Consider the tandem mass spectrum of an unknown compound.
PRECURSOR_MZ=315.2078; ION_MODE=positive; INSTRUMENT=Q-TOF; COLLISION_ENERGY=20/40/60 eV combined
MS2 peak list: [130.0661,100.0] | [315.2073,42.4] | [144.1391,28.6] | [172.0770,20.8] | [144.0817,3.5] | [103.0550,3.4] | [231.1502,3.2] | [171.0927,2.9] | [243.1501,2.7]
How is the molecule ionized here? [M+H]+. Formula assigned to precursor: C19H27N2O2+. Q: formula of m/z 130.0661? C9H8N+. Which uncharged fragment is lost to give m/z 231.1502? C5H8O. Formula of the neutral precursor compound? C19H26N2O2. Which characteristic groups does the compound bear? amide, benzene ring, indole. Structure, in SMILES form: CC(C)N(C(=O)CCc1ccc2[nH]ccc2c1)C1CCOCC1.
